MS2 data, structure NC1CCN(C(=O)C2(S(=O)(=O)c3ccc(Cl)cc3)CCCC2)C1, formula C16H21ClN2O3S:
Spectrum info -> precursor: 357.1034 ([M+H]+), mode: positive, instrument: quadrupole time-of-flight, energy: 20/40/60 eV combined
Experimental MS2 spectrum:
85.0767 3
87.0923 4
95.0498 13
130.9723 4
154.1109 4
158.9672 15
181.1343 26
182.1420 32
357.1035 100
CCS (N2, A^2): 180.6
